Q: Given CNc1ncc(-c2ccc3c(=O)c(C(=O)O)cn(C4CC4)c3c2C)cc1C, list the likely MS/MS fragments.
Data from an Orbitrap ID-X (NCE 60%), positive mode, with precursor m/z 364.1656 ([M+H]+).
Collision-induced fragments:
<pre>
234.116  5
259.087  7
261.103  5
262.108  5
263.106  19
264.114  8
276.114  40
277.123  9
278.130  100
290.130  16
304.146  5
320.177  8
</pre>
